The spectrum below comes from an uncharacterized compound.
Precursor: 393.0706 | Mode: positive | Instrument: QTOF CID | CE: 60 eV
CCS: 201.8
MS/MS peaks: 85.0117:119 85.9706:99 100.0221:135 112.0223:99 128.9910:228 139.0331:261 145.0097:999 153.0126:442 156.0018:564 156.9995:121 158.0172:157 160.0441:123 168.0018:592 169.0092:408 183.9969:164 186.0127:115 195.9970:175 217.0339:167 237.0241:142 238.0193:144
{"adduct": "[M+H]+", "formula": "C16H14ClFN6OS", "groups": "amide; tertiary amine; benzene ring; thiazole; aryl fluoride; aryl chloride", "smiles": "CN1CCc2nc(NC(=O)c3cn(-c4cccc(Cl)c4F)nn3)sc2C1"}
